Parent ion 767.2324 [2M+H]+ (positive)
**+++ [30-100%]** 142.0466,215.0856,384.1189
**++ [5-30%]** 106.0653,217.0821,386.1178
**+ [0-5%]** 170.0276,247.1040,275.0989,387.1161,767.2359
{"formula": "C17H19F2N3O3S", "precursor_ion": "C34H39F4N6O6S2+", "smiles": "Cc1ccc(NC(=O)CNc2cc(F)cc(F)c2)cc1S(=O)(=O)N(C)C", "instrument": "Bruker timsTOF Pro 2", "collision_energy": "20/40/60 eV combined", "ccs": "256.7"}
